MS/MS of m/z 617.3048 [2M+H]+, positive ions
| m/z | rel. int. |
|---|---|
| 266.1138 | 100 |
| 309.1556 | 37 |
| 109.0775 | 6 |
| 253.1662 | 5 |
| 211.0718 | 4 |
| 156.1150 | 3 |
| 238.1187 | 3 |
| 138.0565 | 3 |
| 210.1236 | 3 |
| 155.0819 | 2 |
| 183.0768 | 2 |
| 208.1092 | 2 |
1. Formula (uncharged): C14H20N4O4
2. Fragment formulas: 309.1556 C14H21N4O4+; 266.1138 C12H16N3O4+; 109.0775 C6H9N2+
3. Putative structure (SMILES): CCc1noc(COC2CN(C(=O)C3CC(=O)N(C)C3)C2)n1
4. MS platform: Bruker timsTOF Pro 2
5. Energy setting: 40 eV
6. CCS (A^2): 238.9
